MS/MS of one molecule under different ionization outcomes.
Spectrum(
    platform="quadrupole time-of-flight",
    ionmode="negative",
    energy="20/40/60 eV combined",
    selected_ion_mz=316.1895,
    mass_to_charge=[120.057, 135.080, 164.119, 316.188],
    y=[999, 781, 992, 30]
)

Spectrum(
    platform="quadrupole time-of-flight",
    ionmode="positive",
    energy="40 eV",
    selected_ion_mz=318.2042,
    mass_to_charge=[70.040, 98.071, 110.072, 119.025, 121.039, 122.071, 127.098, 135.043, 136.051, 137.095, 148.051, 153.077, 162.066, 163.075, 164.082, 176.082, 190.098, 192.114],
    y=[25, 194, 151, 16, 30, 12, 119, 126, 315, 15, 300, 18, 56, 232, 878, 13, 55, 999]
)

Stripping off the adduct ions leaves 317.1968 from 316.1895 as [M-H]-; 317.1969 from 318.2042 as [M+H]+.
Proposed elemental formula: C15H23N7O. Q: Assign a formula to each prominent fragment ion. from the [M+H]+ precursor, 192.114 C10H14N3O+; 164.082 C8H10N3O+; 148.051 C7H6N3O+; 136.051 C6H6N3O+; 98.071 C4H8N3+. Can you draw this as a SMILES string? CCN(CC)c1ccc(NC(=O)NCc2nncn2CC)cn1.
